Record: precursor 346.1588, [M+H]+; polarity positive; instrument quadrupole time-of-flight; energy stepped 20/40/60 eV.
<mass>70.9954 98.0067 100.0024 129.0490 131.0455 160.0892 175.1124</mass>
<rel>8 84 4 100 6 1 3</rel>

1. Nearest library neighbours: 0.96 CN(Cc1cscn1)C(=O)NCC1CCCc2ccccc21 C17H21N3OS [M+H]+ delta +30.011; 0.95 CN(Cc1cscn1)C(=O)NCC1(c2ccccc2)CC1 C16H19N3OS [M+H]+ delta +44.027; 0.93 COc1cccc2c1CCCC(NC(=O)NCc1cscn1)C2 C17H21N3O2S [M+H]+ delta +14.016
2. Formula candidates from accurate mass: C13H26F2NO5P (-0.4 ppm), C18H23N3O2S (+1.2 ppm), C10H19N9O5 (+1.8 ppm), C10H24FN5O5S (+9.6 ppm); 58 CHNOPSFCl formulas within 10 ppm
3. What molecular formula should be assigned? C18H23N3O2S
4. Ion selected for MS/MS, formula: C18H24N3O2S+
5. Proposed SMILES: COc1ccc2c(c1)CCCC2CNC(=O)N(C)Cc1cscn1
6. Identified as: 1-[(6-methoxy-1,2,3,4-tetrahydronaphthalen-1-yl)methyl]-3-methyl-3-[(1,3-thiazol-4-yl)methyl]urea
